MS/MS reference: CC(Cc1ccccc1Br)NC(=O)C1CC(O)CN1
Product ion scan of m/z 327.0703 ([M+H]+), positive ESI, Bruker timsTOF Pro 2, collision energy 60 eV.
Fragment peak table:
68.0506 <172> C4H6N+
86.0607 <380> C4H8NO+
89.0396 <54> C7H5+
90.0471 <88> C7H6+
117.0708 <42> C9H9+
118.0755 <33> C4H10N2O2+
168.9651 <1000> C7H6Br+
